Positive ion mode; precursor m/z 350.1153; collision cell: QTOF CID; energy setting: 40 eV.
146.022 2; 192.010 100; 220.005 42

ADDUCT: [M+H]+
NEUTRAL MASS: 349.1072
FORMULA: C14H18F3N3O2S
GROUPS: amide, thioether, pyridine, trifluoromethyl
SMILES: CC(C)(C)NC(=O)CNC(=O)CSc1ccc(C(F)(F)F)cn1
NAME: N-tert-butyl-2-(2-{[5-(trifluoromethyl)pyridin-2-yl]sulfanyl}acetamido)acetamide
